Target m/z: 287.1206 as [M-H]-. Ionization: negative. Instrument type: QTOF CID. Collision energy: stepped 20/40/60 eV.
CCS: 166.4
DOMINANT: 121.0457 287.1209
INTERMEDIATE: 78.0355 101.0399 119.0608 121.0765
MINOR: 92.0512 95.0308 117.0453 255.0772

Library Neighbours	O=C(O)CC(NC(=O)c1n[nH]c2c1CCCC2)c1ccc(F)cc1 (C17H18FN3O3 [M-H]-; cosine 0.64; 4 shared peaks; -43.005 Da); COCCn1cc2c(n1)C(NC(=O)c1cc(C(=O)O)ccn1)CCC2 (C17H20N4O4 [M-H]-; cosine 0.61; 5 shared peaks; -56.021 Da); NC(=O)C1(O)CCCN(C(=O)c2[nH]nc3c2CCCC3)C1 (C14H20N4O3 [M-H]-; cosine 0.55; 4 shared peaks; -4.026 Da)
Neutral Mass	288.1274
Candidate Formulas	C16H17FN2O2 (+1.6 ppm), C8H21FN4O4S (+3.9 ppm), C16H20N2OS (-6.1 ppm); 26 CHNOPSFCl formulas within 10 ppm
Formula	C16H17FN2O2
Fragments	121.0765 C7H9N2-, 121.0457 C8H6F-, 101.0399 C8H5-
Smiles	CN(CCc1ccc(F)cc1)Cc1ncccc1C(=O)O
